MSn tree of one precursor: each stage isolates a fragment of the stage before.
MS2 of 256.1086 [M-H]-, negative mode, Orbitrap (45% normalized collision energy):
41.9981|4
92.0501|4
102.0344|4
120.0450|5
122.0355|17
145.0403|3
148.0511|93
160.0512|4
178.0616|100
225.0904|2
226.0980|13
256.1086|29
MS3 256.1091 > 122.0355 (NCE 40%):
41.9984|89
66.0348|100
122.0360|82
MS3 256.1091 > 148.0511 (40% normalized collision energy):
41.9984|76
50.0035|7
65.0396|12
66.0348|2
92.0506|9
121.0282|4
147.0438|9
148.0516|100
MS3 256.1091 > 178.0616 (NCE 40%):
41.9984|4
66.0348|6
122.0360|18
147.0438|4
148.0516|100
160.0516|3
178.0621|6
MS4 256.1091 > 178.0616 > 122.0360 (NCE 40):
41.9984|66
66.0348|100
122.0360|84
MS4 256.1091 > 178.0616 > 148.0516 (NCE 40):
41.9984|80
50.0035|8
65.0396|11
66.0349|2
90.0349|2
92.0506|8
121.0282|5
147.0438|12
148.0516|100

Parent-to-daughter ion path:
C14H14N3O2- -(C9H10O)-> C5H4N3O-
C14H14N3O2- -(C7H8O)-> C7H6N3O-
C14H14N3O2- -(C6H6)-> C8H8N3O2- -(C3H4O)-> C5H4N3O-
C14H14N3O2- -(C6H6)-> C8H8N3O2- -(CH2O)-> C7H6N3O-
Q: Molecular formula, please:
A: C14H15N3O2
Q: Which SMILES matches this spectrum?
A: O=C(Nc1cc(C2CCCO2)n[nH]1)c1ccccc1
Q: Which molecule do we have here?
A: N-[3-(oxolan-2-yl)-1H-pyrazol-5-yl]benzamide
